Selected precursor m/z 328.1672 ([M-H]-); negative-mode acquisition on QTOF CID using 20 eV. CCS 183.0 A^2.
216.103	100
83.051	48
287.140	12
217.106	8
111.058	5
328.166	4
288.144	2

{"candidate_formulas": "C10H25ClFN7O2 (+0.8 ppm), C18H23N3O3 (+1.6 ppm), C13H23F4N3O2 (+5.6 ppm), C13H29F2N3S2 (-8.0 ppm), C11H28N3O6P (+8.8 ppm); 35 CHNOPSFCl formulas within 10 ppm", "formula": "C18H23N3O3", "fragments": "287.140 C16H19N2O3-, 216.103 C13H14NO2-, 111.058 C5H7N2O-, 83.051 C5H7O-", "neutral_losses": "C2H3N (acetonitrile) to 287.140", "groups": "alcohol; urea; benzene ring", "name": "3-(3,5-dimethyl-1,2-oxazol-4-yl)-1-{[1-(hydroxymethyl)cyclobutyl](phenyl)methyl}urea", "smiles": "Cc1noc(C)c1NC(=O)NC(c1ccccc1)C1(CO)CCC1"}
